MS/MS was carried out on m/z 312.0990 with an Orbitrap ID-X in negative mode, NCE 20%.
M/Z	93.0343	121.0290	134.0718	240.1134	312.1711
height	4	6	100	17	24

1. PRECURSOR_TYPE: [M-H]-
2. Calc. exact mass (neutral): 313.1063
3. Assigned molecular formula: C16H15N3O4
4. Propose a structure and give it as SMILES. c1cccc2c1OCCN(C(=O)c1cc(C)ncn1)C2C(=O)O
